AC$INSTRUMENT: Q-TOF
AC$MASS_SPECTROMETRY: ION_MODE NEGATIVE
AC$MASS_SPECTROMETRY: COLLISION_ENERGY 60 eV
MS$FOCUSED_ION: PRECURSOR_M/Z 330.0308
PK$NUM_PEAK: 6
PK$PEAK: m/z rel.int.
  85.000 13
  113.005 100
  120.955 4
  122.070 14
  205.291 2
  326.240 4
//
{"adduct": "[M-H]-", "formula": "C14H15Cl2NO4", "smiles": "O=C(O)CN(C(=O)c1ccc(Cl)cc1Cl)C1CCOCC1"}
